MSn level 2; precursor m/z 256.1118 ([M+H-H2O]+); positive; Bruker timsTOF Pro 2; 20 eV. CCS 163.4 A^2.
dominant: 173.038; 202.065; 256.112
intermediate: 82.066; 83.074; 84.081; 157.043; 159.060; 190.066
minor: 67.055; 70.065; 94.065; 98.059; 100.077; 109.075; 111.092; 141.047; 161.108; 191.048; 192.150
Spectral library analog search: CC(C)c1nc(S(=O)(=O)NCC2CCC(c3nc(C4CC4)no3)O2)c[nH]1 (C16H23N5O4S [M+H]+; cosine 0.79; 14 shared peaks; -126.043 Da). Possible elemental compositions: C11H19N3O3S (+1.4 ppm), C8H18ClF2N5O (-6.2 ppm), C13H17F2NO3 (-9.4 ppm), C11H16FN3O4 (+9.5 ppm); 25 CHNOPSFCl formulas within 10 ppm. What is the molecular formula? C11H19N3O3S. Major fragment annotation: 202.065 C7H12N3O2S+, 190.066 C6H12N3O2S+, 173.038 C6H9N2O2S+, 157.043 C6H9N2OS+, 84.081 C5H10N+, 83.074 C5H9N+, 82.066 C5H8N+, 67.055 C5H7+. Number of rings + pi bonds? 4. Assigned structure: N(CC(O)C1CC1)S(=O)(=O)c1c[nH]c(C(C)C)n1.
